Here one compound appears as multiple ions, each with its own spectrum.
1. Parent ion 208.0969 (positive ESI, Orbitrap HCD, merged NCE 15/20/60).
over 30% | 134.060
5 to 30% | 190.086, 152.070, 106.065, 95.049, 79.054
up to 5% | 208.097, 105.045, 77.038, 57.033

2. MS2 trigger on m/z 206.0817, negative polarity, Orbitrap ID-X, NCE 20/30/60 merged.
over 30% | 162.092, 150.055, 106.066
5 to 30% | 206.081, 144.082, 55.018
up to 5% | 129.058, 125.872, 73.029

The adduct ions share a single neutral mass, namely 207.0896 from 208.0969 as [M+H]+; 207.0890 from 206.0817 as [M-H]-.
Molecular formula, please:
C11H13NO3
Fragmentation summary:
from the [M+H]+ precursor, 152.070 C8H10NO2+; 134.060 C8H8NO+; 106.065 C7H8N+; 95.049 C6H7O+; 79.054 C6H7+
Give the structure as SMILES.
CCC(=O)Nc1c(C)cccc1C(=O)O
